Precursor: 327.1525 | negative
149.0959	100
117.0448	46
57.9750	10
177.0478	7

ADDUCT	[M-H]-
CANDIDATE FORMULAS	C16H22F2N2O3 (-0.2 ppm), C13H27Cl2FN4 (+0.3 ppm), C14H24F4N2S (+0.4 ppm), C9H22F2N8OS (-2.3 ppm), C19H24N2OS (-3.5 ppm); 21 CHNOPSFCl formulas within 5 ppm
FORMULA	C19H24N2OS
FRAGMENTS	177.0478 C9H9N2S-, 149.0959 C10H13O-, 57.9750 CNS-
SMILES	CC(C)(C)c1ccc(OCCNC(=S)Nc2ccccc2)cc1
INSTRUMENT	Orbitrap ID-X
COLLISION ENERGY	NCE 20%
